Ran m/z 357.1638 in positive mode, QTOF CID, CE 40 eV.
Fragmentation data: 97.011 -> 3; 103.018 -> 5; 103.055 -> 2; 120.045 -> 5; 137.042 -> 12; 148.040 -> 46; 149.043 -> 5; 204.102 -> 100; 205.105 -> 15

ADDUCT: [M+H]+
NEUTRAL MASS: 356.1558
PRECURSOR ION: C20H25N2O2S+
FORMULA: C20H24N2O2S
RDBE: 10
NAME: N-tert-butyl-4-[2-(thiophen-2-yl)pyrrolidine-1-carbonyl]benzamide
SMILES: CC(C)(C)NC(=O)c1ccc(C(=O)N2CCCC2c2cccs2)cc1
